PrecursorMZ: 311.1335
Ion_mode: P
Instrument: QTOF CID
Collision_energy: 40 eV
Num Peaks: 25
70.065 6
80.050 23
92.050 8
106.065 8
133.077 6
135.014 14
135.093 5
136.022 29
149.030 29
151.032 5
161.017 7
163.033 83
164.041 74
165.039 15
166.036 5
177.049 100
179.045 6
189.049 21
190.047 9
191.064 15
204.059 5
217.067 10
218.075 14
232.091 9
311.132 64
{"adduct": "[M+H]+", "neutral_mass": "310.1252", "formula": "C17H18N4S", "fragments": "177.049 C9H9N2S+, 164.041 C8H8N2S+, 163.033 C8H7N2S+", "smiles": "c1cc(CN2CCN(c3ccnc4ccsc34)CC2)ccn1", "name": "1-[(pyridin-4-yl)methyl]-4-{thieno[3,2-b]pyridin-7-yl}piperazine"}
